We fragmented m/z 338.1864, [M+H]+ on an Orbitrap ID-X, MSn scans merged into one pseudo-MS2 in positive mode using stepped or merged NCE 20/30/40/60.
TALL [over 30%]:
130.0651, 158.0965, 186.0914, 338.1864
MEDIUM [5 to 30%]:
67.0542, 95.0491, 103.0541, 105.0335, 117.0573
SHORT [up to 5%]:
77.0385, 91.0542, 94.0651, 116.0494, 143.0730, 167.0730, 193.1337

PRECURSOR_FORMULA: C20H24N3O2+. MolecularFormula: C20H23N3O2. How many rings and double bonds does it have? 11. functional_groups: amide; nitrile; benzene ring. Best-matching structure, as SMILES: CN(CCCc1cc(-c2ccccc2)no1)C(=O)C1(C#N)CCCC1.
